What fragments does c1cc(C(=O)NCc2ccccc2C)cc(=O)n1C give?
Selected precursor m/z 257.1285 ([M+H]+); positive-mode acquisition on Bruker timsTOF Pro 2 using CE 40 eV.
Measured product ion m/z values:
Peak	Ion m/z	intensity	label
1	77.0386	11	C6H5+
2	78.0340	4	C5H4N+
3	79.0548	11	C6H7+
4	80.0501	8	C5H6N+
5	103.0546	10	C8H7+
6	105.0706	100	C8H9+
7	108.0452	10	C6H6NO+
8	109.0531	29	C6H7NO+
9	110.0608	32	C6H8NO+
10	125.0717	4	C6H9N2O+
11	126.0559	3
12	135.0553	3	C7H7N2O+
13	136.0402	11	C7H6NO2+
14	138.0560	3	C7H8NO2+
15	153.0668	74	C7H9N2O2+
16	165.0669	11	C8H9N2O2+
17	257.1286	5	C15H17N2O2+
